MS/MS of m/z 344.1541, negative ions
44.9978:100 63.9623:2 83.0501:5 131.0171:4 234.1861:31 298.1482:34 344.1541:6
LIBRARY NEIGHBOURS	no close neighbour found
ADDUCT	[M+HCOO]-
CANDIDATE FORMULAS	C13H19F2N5O (+0.4 ppm), C15H25NO3S (+1.3 ppm), C15H23ClFN3 (-1.9 ppm), C10H26ClN5OS (+4.1 ppm), C16H18FN5 (+4.3 ppm); 11 CHNOPSFCl formulas within 5 ppm
FORMULA	C15H25NO3S
FRAGMENTS	298.1482 C15H24NO3S-, 234.1861 C15H24NO-, 131.0171 C5H7O2S-, 83.0501 C5H7O-
RDBE	4
SMILES	CCC(NC(=O)CC1C=CS(=O)(=O)C1)C1CCCCC1
INSTRUMENT	Orbitrap ID-X, MSn scans merged into one pseudo-MS2
COLLISION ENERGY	stepped or merged NCE 15/20/40/60
